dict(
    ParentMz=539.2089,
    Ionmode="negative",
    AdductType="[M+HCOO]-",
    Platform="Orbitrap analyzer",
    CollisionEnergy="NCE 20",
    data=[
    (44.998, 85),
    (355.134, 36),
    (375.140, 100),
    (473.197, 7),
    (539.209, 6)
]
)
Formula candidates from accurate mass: C22H37ClFN2O5P (-1.1 ppm), C30H35FOS2 (-1.3 ppm), C26H32F2O7 (-1.8 ppm), C19H31N10O2PS (+3.5 ppm); 148 CHNOPSFCl formulas within 5 ppm. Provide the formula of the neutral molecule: C26H32F2O7. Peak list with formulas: 473.197 C26H30FO7-, 44.998 CHO2-. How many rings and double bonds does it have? 10. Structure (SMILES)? CC(=O)OCC(=O)C12OC(C)(C)OC1CC1C3CC(F)C4=CC(=O)C=CC4(C)C3(F)C(O)CC12C. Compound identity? fluocinonide.
